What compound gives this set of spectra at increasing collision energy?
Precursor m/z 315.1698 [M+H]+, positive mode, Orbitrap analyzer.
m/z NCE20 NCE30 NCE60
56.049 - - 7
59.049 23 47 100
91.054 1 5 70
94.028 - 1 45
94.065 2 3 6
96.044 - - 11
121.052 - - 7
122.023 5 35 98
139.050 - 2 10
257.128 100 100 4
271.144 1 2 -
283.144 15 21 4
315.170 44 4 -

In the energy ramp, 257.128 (C15H17N2O2+) starts as the base peak and 59.049 (C3H7O+) ends as it.
FORMULA: C18H22N2O3
SMILES: COCCOc1cc(C(=O)NCCCc2ccccc2)ccn1
